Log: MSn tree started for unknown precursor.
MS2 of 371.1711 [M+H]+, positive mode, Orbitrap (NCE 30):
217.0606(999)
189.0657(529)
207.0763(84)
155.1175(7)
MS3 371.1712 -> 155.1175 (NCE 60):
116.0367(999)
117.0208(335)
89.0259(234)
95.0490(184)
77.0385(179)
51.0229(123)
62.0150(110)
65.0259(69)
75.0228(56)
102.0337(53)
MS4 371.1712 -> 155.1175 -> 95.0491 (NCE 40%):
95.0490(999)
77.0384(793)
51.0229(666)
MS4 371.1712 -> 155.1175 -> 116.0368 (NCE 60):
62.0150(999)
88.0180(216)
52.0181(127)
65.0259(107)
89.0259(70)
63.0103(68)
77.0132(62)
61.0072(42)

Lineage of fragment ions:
C19H23N4O4+ -(C11H8N2O3)-> C8H15N2O+ -(C2H8N2)-> C6H7O+
C19H23N4O4+ -(C11H8N2O3)-> C8H15N2O+ -(CH11O)-> C7H4N2+
formula: C19H22N4O4
smiles: COc1ccc2c(=O)n(CC(=O)N3CCN(C(=O)C4CC4)CC3)cnc2c1
name: 3-[2-(4-cyclopropanecarbonylpiperazin-1-yl)-2-oxoethyl]-7-methoxy-3,4-dihydroquinazolin-4-one
